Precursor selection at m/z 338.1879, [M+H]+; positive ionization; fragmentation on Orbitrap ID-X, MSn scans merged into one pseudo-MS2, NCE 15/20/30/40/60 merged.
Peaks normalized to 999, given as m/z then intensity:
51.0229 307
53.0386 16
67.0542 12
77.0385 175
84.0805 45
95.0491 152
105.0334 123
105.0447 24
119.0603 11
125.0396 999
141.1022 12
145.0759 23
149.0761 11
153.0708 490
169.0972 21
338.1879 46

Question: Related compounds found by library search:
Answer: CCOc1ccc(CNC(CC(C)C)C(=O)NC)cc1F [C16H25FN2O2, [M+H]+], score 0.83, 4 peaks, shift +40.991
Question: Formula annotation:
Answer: C17H24FN3O3
Question: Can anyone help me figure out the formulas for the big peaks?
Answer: 153.0708 C9H10FO+; 125.0396 C7H6FO+; 95.0491 C6H7O+; 77.0385 C6H5+; 51.0229 C4H3+
Question: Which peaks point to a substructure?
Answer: 84.0805 = tetrahydropyridinium (piperidine type); 77.0385 = phenyl
Question: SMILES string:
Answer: CCOc1ccc(CNC(=O)N2CCCC(C(=O)NC)C2)cc1F
